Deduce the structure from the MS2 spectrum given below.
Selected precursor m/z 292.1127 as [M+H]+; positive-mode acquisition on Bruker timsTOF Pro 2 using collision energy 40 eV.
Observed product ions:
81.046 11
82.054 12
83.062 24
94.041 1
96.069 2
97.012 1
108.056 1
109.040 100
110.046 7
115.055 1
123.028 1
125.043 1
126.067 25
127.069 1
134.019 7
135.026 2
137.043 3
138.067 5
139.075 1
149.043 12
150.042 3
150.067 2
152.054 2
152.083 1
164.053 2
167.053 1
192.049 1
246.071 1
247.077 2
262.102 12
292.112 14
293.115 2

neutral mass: 291.1041
precursor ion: C14H18N3O2S+
fragments: 262.102 C13H16N3OS+; 149.043 C9H9S+; 134.019 C8H6S+; 126.067 C5H8N3O+; 109.040 C5H5N2O+; 83.062 C4H7N2+; 82.054 C4H6N2+; 81.046 C4H5N2+
neutral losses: CH2O (formaldehyde) to 262.102
formula: C14H17N3O2S
rdbe: 8
groups: amide; thiophene; imidazole
smiles: Cn1cncc1C(=O)NCC1(C)OCCc2sccc21
name: 1-methyl-N-({4-methyl-4H,6H,7H-thieno[3,2-c]pyran-4-yl}methyl)-1H-imidazole-5-carboxamide
